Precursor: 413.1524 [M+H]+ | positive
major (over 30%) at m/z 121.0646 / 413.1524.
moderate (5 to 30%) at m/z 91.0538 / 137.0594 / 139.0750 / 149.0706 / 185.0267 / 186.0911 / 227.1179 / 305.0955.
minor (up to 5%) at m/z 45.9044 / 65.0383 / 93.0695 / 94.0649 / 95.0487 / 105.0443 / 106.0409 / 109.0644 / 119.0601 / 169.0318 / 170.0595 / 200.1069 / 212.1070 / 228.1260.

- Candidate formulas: C12H28ClF2N4O5P (-0.6 ppm), C22H24N2O4S (-1.3 ppm), C22H21F5O2 (-2.5 ppm), C11H27ClF2N6O4S (-4.8 ppm); 91 CHNOPSFCl formulas within 5 ppm
- What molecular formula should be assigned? C22H24N2O4S
- Enter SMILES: COc1ccc(C2c3cccn3CCN2S(=O)(=O)c2ccc(OC)c(C)c2)cc1
- MS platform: Orbitrap ID-X
- CE: NCE 20/30/60 merged
